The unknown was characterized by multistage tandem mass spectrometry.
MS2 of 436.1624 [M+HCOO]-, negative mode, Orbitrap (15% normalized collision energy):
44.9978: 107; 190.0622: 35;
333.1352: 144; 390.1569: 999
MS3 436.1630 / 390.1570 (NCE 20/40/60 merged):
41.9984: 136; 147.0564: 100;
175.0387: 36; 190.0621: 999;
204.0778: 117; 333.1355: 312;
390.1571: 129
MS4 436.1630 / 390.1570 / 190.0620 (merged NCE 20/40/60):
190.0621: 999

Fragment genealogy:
C22H22N5O5-, minus CH2O2 gives C21H20N5O3-, minus C12H12N2O gives C9H8N3O2-
1. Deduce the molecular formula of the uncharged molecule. C21H21N5O3
2. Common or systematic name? N-[2-(1H-INDOL-3-YL)ETHYL]-1,3,7-TRIMETHYL-2,4-DIOXO-1H,2H,3H,4H-PYRIDO[2,3-D]PYRIMIDINE-5-CARBOXAMIDE
3. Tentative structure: Cc1cc(C(=O)NCCc2c[nH]c3ccccc23)c2c(=O)n(C)c(=O)n(C)c2n1
